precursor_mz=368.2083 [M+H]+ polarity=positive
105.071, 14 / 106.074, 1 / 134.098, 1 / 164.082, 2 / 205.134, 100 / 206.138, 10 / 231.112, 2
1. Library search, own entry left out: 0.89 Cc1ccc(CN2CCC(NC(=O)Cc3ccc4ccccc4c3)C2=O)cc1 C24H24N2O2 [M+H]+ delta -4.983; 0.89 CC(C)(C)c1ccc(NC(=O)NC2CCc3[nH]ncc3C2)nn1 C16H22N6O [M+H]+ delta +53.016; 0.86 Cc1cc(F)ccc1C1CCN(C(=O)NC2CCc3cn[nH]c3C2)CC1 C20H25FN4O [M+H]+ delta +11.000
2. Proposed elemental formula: C20H25N5O2
3. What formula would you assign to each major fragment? 205.134 C12H17N2O+, 105.071 C8H9+
4. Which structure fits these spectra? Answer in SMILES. Cc1ccc(CN2CCC(NC(=O)NC3CCc4[nH]ncc4C3)C2=O)cc1
5. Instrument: Bruker timsTOF Pro 2
6. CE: 20 eV
7. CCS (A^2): 198.5
